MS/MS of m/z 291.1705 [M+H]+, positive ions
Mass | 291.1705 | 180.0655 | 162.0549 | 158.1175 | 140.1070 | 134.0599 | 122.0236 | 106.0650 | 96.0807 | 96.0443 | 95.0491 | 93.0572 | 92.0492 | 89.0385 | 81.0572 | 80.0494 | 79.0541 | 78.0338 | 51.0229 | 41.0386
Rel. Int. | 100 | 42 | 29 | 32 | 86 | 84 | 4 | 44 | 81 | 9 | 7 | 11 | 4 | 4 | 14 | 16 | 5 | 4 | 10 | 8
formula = C16H22N2O3
precursor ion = C16H23N2O3+
smiles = O=C(O)CCC1CCCN(C(=O)CCc2cccnc2)C1
instrument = Orbitrap ID-X, MSn scans merged into one pseudo-MS2
collision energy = merged NCE 20/30/40/45/60
